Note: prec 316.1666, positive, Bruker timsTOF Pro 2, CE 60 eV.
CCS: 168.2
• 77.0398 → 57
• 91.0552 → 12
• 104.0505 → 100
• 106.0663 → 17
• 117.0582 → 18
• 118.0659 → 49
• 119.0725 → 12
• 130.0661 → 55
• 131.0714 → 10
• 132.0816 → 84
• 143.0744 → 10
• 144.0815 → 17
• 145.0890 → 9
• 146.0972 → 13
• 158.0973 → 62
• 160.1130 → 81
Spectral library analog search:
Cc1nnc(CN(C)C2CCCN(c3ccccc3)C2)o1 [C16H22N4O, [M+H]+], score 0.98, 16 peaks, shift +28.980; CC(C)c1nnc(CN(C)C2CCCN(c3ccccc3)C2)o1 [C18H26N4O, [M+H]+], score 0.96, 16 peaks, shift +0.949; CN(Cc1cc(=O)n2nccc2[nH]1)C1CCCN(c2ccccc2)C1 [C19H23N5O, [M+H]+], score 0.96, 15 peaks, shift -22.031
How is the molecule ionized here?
[M+H]+
Formulas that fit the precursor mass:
C8H23FN7O3P (+2.9 ppm), C17H21N3O3 (+3.3 ppm), C11H23F2N3O5 (-4.0 ppm), C14H25ClF3NO (+5.2 ppm), C12H22ClN7O (+6.0 ppm); 33 CHNOPSFCl formulas within 10 ppm
Based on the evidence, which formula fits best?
C17H21N3O3
MS2 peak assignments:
160.1130 C11H14N+; 158.0973 C11H12N+; 132.0816 C9H10N+; 130.0661 C9H8N+; 118.0659 C8H8N+; 117.0582 C8H7N+; 104.0505 C7H6N+; 77.0398 C6H5+
Structural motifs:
carboxylic acid, tertiary amine, aniline nitrogen, benzene ring, piperidine
Which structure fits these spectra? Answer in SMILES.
CN(Cc1nc(C(=O)O)co1)C1CCCN(c2ccccc2)C1
